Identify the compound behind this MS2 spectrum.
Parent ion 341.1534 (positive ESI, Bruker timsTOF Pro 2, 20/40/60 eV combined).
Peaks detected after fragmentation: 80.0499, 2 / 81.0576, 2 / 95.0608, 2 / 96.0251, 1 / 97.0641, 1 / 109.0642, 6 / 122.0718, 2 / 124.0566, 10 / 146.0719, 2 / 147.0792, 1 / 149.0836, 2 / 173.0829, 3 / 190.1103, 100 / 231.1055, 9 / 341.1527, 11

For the [M+H]+ case the neutral comes to 341.1534 - 1.0073 = 340.1461 Da.
formula_candidates=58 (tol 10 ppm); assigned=C17H17FN6O; error=+3.9 ppm; rdbe=12
Proposed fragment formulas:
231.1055 C12H12FN4+, loss of C5H6N2O
124.0566 C7H7FN+, loss of C10H11N5O
Annotation: Cc1ccc(-n2nc(C)cc2NC(=O)CCc2cncc(F)c2)nn1, C17H17FN6O
